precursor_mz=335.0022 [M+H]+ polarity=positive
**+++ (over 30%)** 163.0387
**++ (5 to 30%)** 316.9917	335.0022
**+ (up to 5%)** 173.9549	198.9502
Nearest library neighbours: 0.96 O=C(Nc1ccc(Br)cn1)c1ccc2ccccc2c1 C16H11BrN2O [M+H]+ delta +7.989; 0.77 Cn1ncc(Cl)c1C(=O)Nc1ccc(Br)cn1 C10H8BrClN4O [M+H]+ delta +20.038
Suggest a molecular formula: C14H11BrN2O3
Structural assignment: O=C(Nc1ccc(Br)cn1)c1ccc2c(c1)OCCO2
MS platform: Orbitrap ID-X
Energy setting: NCE 30
